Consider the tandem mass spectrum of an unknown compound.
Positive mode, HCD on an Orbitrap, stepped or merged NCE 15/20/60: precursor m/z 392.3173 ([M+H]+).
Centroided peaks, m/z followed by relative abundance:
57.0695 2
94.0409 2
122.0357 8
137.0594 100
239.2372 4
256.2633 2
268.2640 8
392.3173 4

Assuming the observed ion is [M+H]+, M is 392.3173 - 1.0073 = 391.3100 Da.
At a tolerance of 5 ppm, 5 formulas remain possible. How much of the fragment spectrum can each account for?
C21H42FNO4 +0.6 ppm, 12%
C17H41N7OS +1.8 ppm, 12%
C22H38FN5 -2.8 ppm, 3%
C24H41NO3 +3.5 ppm, 94%
Formula C24H41NO3 matches the most product ion signal (+3.5 ppm, 5 rings plus double bonds).
Identify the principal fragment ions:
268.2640 C17H34NO+, loss of C7H8O2
239.2372 C16H31O+, loss of C8H11NO2
137.0594 C8H9O2+, loss of C16H33NO
122.0357 C7H6O2+, loss of C17H36NO
Thus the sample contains Palvanil (C24H41NO3), drawn as C(CCCCCCCCCC)CCCCC(=O)NCc1ccc(O)c(OC)c1.
What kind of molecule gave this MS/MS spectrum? Benzenoids > Phenols
